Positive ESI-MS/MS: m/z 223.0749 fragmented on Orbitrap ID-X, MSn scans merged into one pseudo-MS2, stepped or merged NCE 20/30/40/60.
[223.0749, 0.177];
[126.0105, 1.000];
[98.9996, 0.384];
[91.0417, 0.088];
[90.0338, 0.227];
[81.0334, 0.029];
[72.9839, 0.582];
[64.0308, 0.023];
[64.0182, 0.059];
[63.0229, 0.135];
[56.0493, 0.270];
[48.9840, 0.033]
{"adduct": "[M+H]+", "neutral_mass": "222.0672", "formula": "C10H11ClN4", "precursor_ion": "C10H12ClN4+", "class": "Organoheterocyclic compounds > Pyridines and derivatives > Halopyridines", "groups": "nitrile; pyridine; aryl chloride", "name": "Acetamiprid", "smiles": "CC(=NC#N)N(C)Cc1ccc(Cl)nc1"}
